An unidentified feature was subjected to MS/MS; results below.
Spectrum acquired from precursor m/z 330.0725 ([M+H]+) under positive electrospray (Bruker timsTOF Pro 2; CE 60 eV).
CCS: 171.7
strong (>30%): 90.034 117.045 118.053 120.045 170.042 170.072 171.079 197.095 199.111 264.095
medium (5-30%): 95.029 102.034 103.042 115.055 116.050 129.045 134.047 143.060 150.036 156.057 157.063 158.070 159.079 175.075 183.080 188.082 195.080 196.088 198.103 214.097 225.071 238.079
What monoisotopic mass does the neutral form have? 329.0646. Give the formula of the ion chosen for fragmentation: C13H14F2N3O3S+. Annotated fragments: 264.095 C13H12F2N3O+; 199.111 C12H13N3+; 188.082 C10H10N3O+. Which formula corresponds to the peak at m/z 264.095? C13H12F2N3O+. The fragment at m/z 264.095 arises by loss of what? H2O2S. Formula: C13H13F2N3O3S. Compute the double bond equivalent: 8. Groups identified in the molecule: benzene ring. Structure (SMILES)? FC(F)Oc1cccc(-c2nnc3n2CCS(=O)(=O)CC3)c1.
